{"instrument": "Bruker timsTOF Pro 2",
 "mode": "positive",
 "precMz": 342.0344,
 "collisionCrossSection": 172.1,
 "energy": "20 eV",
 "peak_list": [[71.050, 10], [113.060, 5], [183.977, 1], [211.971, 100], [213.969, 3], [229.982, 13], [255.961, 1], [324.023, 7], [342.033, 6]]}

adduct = [M+H]+
formula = C14H16BrNO4
fragments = 324.023 C14H15BrNO3+; 229.982 C8H9BrNO2+; 211.971 C8H7BrNO+; 113.060 C6H9O2+; 71.050 C4H7O+
smiles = Cc1cc(Br)c(C(=O)O)cc1NC(=O)CC1CCCO1
name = 2-bromo-4-methyl-5-[2-(oxolan-2-yl)acetamido]benzoic acid
